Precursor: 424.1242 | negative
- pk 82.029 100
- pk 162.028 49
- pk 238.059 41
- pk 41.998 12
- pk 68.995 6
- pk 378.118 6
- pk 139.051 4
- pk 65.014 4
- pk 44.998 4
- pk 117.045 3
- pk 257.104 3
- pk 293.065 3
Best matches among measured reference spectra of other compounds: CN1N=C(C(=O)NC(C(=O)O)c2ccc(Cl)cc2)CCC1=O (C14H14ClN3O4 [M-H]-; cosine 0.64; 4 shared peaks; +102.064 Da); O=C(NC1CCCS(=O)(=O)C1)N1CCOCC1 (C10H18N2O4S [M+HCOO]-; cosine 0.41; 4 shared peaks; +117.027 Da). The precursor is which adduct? [M+HCOO]-. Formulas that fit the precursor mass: C12H22N5O7P (+0.8 ppm), C17H16F3N5O2 (+1.0 ppm), C12H17ClF3N9 (+3.3 ppm), C11H26NO11P (+4.4 ppm), C13H25Cl2F2N3O3 (+5.0 ppm); 58 CHNOPSFCl formulas within 5 ppm. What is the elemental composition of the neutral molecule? C17H16F3N5O2. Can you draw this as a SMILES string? O=C1CC(CNC(=O)c2cccc(Nc3nccc(C(F)(F)F)n3)c2)CN1. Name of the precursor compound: N-[(5-oxopyrrolidin-3-yl)methyl]-3-{[4-(trifluoromethyl)pyrimidin-2-yl]amino}benzamide. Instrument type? Orbitrap ID-X. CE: 60% (normalized).
